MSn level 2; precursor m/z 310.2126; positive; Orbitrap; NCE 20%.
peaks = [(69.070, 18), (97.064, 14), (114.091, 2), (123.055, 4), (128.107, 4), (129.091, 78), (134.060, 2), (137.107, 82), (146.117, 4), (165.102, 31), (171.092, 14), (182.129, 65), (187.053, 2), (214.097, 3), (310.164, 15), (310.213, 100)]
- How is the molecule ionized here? [M+H]+
- Theoretical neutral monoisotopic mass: 309.2052
- Which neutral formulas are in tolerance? C16H27N3O3 (+0.3 ppm), C14H29F2N3S (+1.0 ppm), C9H27N9OS (-2.0 ppm), C11H28ClN7O (+3.0 ppm), C10H28N7O2P (+3.6 ppm); 6 CHNOPSFCl formulas within 5 ppm
- What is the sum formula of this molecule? C16H27N3O3
- SMILES: CCn1nc(C)c(CC(=O)NC(C)(C)CCC(=O)OC)c1C
